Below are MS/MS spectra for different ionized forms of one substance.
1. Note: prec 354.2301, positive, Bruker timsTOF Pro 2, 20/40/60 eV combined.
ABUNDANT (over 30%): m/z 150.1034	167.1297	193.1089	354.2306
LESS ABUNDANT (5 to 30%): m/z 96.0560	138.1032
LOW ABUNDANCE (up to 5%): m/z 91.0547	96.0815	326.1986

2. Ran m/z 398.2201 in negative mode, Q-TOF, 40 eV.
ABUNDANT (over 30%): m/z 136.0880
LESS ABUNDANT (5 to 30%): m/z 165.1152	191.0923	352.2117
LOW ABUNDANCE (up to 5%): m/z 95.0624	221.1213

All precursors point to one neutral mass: 353.2228 from 354.2301 as [M+H]+, 353.2219 from 398.2201 as [M+HCOO]-.
{"formula": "C20H27N5O", "fragments": "from the [M+H]+ precursor, 193.1089 C9H13N4O+; 167.1297 C8H15N4+; 150.1034 C8H12N3+; 138.1032 C7H12N3+; 96.0560 C4H6N3+", "smiles": "O=C(NCc1nnc2n1CCCCC2)NCC1(c2ccccc2)CCC1"}
